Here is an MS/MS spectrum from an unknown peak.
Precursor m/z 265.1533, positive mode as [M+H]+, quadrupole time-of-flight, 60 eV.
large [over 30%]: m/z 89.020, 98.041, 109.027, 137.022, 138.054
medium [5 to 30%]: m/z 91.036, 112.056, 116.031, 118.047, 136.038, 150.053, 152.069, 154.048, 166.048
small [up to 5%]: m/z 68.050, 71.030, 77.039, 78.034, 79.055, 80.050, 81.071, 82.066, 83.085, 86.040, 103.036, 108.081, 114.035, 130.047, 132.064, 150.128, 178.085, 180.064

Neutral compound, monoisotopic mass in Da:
264.1449
Which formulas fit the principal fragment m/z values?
138.054 C5H7F3N+, 109.027 C4H4F3+, 89.020 C4H3F2+
Single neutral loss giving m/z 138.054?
C7H13NO
State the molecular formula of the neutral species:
C12H19F3N2O
Predicted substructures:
amide, tertiary amine, pyrrolidine, trifluoromethyl
Top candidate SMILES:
NC(=O)C1CN(CC2CCCC2)CC1C(F)(F)F
